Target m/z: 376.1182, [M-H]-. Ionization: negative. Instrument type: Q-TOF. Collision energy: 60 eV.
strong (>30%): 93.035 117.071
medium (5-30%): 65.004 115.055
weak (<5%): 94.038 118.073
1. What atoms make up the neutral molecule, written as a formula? C22H19NO5
2. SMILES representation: O=C(O)C1CN(C(=O)c2ccc(Oc3ccccc3)o2)CC1c1ccccc1
